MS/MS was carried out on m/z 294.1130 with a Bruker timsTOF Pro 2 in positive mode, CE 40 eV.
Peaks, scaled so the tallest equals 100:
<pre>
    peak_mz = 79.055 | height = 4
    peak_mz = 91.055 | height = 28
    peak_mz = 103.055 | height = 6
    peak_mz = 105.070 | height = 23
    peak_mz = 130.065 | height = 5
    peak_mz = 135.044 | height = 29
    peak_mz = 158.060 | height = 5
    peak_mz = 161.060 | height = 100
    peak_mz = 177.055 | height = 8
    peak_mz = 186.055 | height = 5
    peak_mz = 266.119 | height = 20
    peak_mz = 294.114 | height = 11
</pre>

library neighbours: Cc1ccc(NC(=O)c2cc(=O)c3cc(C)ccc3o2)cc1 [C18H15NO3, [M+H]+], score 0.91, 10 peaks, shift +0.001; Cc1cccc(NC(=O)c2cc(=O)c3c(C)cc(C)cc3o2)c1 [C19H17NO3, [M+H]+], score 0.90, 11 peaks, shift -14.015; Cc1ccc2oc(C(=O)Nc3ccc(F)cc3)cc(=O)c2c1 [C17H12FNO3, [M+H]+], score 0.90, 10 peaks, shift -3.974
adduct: [M+H]+
candidate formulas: C18H15NO3 (+1.8 ppm), C13H16ClN5O (+4.7 ppm), C13H15F4NO2 (+6.3 ppm), C8H16ClF4N5 (+9.2 ppm); 33 CHNOPSFCl formulas within 10 ppm
formula: C18H15NO3
neutral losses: CO (carbon monoxide) to 266.119
groups: amide, benzene ring
smiles: Cc1ccc(NC(=O)c2cc(=O)c3ccc(C)cc3o2)cc1
